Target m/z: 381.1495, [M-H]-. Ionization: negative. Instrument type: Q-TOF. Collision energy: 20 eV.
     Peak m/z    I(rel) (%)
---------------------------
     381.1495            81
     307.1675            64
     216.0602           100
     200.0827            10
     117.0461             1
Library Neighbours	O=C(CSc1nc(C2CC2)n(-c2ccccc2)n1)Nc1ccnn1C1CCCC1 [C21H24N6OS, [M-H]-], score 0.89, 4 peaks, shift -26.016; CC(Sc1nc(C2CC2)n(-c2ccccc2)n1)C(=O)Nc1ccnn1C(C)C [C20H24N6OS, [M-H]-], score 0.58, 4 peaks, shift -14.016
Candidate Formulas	C19H22N6OS (-2.1 ppm), C11H23FN8O4S (+5.4 ppm), C24H19FN4 (-6.8 ppm); 104 CHNOPSFCl formulas within 10 ppm
Formula	C19H22N6OS
Fragments	216.0602 C11H10N3S-
Groups	amide, thioether, benzene ring, pyrazole
Smiles	CC(C)n1nccc1NC(=O)CSc1nc(C2CC2)n(-c2ccccc2)n1
Name	2-[(5-cyclopropyl-1-phenyl-1H-1,2,4-triazol-3-yl)sulfanyl]-N-[1-(propan-2-yl)-1H-pyrazol-5-yl]acetamide
